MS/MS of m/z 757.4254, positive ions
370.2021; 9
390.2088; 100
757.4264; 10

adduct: [2M+Na]+
neutral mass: 367.2184
formula: C18H27F2N5O
instrument: Bruker timsTOF Pro 2
collision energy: 20/40/60 eV combined
ccs: 271.6
